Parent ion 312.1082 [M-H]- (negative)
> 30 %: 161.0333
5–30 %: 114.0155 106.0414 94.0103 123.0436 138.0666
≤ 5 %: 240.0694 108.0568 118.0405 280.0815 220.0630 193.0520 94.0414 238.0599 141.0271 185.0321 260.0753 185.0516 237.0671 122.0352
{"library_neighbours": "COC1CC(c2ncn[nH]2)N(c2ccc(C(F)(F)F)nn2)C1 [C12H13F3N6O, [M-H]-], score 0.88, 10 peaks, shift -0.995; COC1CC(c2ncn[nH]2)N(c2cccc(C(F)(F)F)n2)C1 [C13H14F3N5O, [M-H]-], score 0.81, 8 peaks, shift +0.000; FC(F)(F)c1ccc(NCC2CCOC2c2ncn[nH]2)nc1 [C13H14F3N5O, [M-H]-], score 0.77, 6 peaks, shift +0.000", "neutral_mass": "313.1150", "formula": "C13H14F3N5O", "fragments": "280.0815 C12H9F3N5-, 240.0694 C12H7FN5-, 161.0333 C6H4F3N2-, 138.0666 C6H8N3O-, 118.0405 C6H4N3-, 108.0568 C5H6N3-, 106.0414 C5H4N3-", "smiles": "n1cn[nH]c1C1CC(OC)CN1c1ccc(C(F)(F)F)cn1", "name": "2-[(2S,4R)-4-methoxy-2-(1H-1,2,4-triazol-5-yl)pyrrolidin-1-yl]-5-(trifluoromethyl)pyridine", "instrument": "Bruker timsTOF Pro 2", "collision_energy": "40 eV", "ccs": "169.6"}
